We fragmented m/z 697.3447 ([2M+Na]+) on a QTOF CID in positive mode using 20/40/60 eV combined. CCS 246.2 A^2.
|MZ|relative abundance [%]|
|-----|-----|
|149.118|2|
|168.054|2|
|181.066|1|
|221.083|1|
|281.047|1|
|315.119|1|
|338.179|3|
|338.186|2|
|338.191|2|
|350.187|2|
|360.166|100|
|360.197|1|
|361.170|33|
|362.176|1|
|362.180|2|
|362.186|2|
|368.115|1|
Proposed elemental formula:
C20H23N3O2
From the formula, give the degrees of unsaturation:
11
Substructures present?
amide, urea, benzene ring, piperidine
SMILES:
c12ccccc1cccc2CC(=O)N1CCC(N2CCNC2=O)CC1
